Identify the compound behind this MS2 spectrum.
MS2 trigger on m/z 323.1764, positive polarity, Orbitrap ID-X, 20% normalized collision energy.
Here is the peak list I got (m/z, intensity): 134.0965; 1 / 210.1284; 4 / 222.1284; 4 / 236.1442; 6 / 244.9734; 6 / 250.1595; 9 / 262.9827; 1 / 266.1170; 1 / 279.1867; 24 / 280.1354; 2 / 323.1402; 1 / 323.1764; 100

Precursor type [M+H]+; M(neutral) = 323.1764 - 1.0073 = 322.1691 Da.
Within 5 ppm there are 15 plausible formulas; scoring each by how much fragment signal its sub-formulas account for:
C13H22N8S +1.0 ppm, 5%
C10H23FN8OS -2.6 ppm, 12%
C11H24FN6O2P +2.7 ppm, 83%
C20H22N2O2 +3.1 ppm, 83%
C10H20F2N8O2 +4.3 ppm, 83%
Parsimony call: C20H22N2O2 (+3.1 ppm, RDBE 11) beats C10H20F2N8O2, which covers the fragments equally but needs more heteroatom kinds.
Interpretation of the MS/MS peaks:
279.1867 C19H23N2+, loss of carbon dioxide (CO2)
250.1595 C18H20N+, loss of C2H3NO2
236.1442 C17H18N+, loss of C3H5NO2
222.1284 C16H16N+, loss of C4H7NO2
210.1284 C15H16N+, loss of C5H7NO2
Record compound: Apovincaminic acid [C20H22N2O2] CCC12C=C(C(=O)O)n3c4c(c5ccccc53)CCN(CCC1)C42
